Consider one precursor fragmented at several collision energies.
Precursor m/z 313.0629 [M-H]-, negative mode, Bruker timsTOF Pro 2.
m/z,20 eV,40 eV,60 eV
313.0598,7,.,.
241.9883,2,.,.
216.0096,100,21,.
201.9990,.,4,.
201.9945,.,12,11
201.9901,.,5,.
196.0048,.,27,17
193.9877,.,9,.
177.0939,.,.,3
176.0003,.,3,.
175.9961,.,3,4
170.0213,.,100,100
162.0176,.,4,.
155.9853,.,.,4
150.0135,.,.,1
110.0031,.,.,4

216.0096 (C9H5F3NS-) rules the low-energy spectrum, and 170.0213 (C8H3F3N-) rules the high-energy one.
{"formula": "C14H13F3N2OS", "smiles": "N#Cc1ccc(SCC(=O)NCC2CC2)cc1C(F)(F)F"}
